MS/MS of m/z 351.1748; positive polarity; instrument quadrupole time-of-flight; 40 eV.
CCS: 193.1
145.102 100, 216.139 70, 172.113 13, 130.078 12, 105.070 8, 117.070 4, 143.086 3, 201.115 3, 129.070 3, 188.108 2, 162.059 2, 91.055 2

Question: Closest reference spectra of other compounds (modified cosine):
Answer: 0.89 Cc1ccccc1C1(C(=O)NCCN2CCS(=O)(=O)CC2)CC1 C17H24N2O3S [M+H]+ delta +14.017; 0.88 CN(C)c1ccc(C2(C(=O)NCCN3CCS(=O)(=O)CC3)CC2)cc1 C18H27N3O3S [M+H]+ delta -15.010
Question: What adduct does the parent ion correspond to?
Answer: [M+H]+
Question: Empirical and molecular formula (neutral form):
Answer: C18H26N2O3S
Question: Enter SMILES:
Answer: Cc1cc(C)cc(C2(C(=O)NCCN3CCS(=O)(=O)CC3)CC2)c1
